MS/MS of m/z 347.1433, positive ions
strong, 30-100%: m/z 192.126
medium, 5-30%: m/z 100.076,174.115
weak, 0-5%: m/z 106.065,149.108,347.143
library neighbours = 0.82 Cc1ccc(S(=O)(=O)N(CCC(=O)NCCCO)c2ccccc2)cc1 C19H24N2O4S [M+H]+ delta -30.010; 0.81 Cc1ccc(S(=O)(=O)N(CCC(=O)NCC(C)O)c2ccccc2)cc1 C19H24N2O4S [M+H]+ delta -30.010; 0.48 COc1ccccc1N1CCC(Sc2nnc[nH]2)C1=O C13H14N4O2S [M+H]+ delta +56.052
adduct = [M+H]+
neutral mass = 346.1351
candidate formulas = C26H18O (+0.7 ppm), C8H18ClF3N10 (+1.1 ppm), C18H22N2O3S (+2.6 ppm), C12H23N6O2PS (+5.6 ppm), C15H18N6O4 (-8.5 ppm); 79 CHNOPSFCl formulas within 10 ppm
formula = C18H22N2O3S
fragments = 192.126 C11H16N2O+, 174.115 C11H14N2+, 106.065 C7H8N+, 100.076 C5H10NO+
smiles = CC(=O)NCCCN(c1ccccc1)S(=O)(=O)c1cccc(C)c1
instrument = Bruker timsTOF Pro 2
collision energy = 20 eV
ccs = 172.6
